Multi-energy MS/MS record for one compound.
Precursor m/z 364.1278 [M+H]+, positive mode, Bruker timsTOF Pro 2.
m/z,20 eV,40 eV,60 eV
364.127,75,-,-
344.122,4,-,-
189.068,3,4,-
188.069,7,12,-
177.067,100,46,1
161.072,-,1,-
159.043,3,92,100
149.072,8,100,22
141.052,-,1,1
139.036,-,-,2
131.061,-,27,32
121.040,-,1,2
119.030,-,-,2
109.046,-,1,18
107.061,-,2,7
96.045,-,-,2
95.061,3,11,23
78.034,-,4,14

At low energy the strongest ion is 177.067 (C9H9N2O2+), but at high energy 159.043 (C8H6F3+) outgrows it.
FRAGMENTS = 188.069 C9H9F3N+, 177.067 C9H9N2O2+, 159.043 C8H6F3+, 95.061 C5H7N2+, 78.034 C5H4N+
FORMULA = C18H16F3N3O2
SMILES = O=C(Nc1ccccn1)C1CC(=O)N(Cc2cccc(C(F)(F)F)c2)C1
